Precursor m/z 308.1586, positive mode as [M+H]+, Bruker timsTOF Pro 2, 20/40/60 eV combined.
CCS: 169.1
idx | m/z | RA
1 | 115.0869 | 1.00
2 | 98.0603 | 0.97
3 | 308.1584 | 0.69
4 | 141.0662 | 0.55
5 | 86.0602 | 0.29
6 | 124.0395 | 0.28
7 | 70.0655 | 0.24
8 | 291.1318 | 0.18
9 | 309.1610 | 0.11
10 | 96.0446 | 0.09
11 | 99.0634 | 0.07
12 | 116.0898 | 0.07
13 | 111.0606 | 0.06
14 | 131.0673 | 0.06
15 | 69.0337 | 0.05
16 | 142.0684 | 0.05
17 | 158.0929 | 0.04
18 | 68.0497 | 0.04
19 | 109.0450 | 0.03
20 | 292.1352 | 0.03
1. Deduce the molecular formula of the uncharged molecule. C13H20F3N3O2
2. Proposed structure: NC(=O)C1CCN(C(=O)NC2CCC(C(F)(F)F)CC2)C1
3. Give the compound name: N1-[4-(trifluoromethyl)cyclohexyl]pyrrolidine-1,3-dicarboxamide
